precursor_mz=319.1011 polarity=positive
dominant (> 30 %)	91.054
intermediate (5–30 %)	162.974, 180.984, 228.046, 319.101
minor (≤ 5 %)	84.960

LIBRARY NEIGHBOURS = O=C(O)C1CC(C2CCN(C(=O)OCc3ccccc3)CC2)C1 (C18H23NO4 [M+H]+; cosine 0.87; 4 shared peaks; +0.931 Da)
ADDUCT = [M+H]+
NEUTRAL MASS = 318.0939
FORMULA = C18H14N4S
RDBE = 14
SMILES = c1ccc(CSc2nnc3ccc(-c4ccccc4)nn23)cc1
INSTRUMENT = Orbitrap ID-X
COLLISION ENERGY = 30% (normalized)
